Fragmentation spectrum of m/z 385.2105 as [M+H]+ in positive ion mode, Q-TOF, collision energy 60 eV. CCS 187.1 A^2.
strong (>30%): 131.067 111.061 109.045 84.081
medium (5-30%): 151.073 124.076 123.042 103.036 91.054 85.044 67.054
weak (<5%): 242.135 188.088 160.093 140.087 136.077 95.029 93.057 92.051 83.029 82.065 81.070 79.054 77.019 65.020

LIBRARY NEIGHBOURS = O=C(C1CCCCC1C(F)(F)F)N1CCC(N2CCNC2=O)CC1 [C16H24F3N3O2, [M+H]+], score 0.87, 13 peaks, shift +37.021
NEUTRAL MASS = 384.2025
CANDIDATE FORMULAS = C16H37N2O2PS2 (-0.5 ppm), C15H33FN4O2S2 (+0.9 ppm), C20H27F3N2O2 (+2.0 ppm), C17H36O5S2 (+7.3 ppm); 65 CHNOPSFCl formulas within 10 ppm
FORMULA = C20H27F3N2O2
FRAGMENTS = 151.073 C7H10F3+, 131.067 C7H9F2+, 124.076 C7H10NO+, 111.061 C7H8F+, 109.045 C7H6F+, 91.054 C7H7+, 84.081 C5H10N+, 67.054 C5H7+
SMILES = COc1cccc(NC2CCN(C(=O)C3CCCCC3C(F)(F)F)CC2)c1
